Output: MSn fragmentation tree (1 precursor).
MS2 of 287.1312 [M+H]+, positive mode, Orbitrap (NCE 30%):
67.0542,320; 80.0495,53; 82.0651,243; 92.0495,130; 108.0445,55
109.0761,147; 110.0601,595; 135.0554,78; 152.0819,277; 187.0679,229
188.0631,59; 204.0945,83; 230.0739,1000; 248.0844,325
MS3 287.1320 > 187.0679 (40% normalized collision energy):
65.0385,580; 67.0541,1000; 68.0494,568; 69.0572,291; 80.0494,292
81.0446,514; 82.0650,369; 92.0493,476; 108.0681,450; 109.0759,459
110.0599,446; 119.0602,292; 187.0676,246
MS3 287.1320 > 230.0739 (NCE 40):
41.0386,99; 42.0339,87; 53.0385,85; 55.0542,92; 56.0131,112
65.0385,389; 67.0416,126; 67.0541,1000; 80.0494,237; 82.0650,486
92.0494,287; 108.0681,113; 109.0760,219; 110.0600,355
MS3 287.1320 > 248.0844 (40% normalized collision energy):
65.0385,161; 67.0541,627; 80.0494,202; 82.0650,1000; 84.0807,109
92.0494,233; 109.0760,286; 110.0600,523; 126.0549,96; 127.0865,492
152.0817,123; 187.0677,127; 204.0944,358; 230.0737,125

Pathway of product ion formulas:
C12H17F2N4O2+ -(C4H8N2O)-> C8H9F2N2O+
C12H17F2N4O2+ -(C3H7N)-> C9H10F2N3O2+
C12H17F2N4O2+ -(FH6N)-> C12H11FN3O2+
1. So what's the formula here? C12H16F2N4O2
2. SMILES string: O=C(NC1CC1)N1CCC(c2noc(C(F)F)n2)CC1
